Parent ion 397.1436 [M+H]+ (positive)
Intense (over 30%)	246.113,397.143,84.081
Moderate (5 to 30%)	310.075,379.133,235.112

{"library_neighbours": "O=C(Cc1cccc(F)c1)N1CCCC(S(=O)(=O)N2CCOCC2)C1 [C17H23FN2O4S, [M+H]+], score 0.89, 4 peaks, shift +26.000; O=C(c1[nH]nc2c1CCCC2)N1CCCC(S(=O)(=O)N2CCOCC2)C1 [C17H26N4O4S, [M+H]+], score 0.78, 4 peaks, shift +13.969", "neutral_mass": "396.1355", "candidate_formulas": "C18H24N2O6S (+2.1 ppm), C16H22Cl2N8 (+4.7 ppm), C17H17ClN10 (+9.4 ppm); 159 CHNOPSFCl formulas within 10 ppm", "formula": "C18H24N2O6S", "precursor_ion": "C18H25N2O6S+", "fragments": "379.133 C18H23N2O5S+, 310.075 C14H16NO5S+, 246.113 C14H16NO3+, 84.081 C5H10N+", "diagnostic_ions": "84.081 = tetrahydropyridinium (piperidine type)", "name": "4-{2-[3-(morpholine-4-sulfonyl)piperidin-1-yl]-2-oxoethyl}benzoic acid", "smiles": "O=C(O)c1ccc(CC(=O)N2CCCC(S(=O)(=O)N3CCOCC3)C2)cc1", "instrument": "Bruker timsTOF Pro 2", "collision_energy": "20 eV", "ccs": "192.6"}
